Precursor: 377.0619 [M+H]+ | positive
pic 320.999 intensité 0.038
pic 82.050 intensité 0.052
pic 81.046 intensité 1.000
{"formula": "C16H17BrN4O2", "fragments": "320.999 C12H10BrN4O2+, 81.046 C4H5N2+", "smiles": "CC(C)(C)n1cc(Cn2c(-c3cccc(Br)c3)noc2=O)cn1", "name": "3-(3-bromophenyl)-4-[(1-tert-butyl-1H-pyrazol-4-yl)methyl]-4,5-dihydro-1,2,4-oxadiazol-5-one", "instrument": "Bruker timsTOF Pro 2", "collision_energy": "40 eV", "ccs": "184.0"}
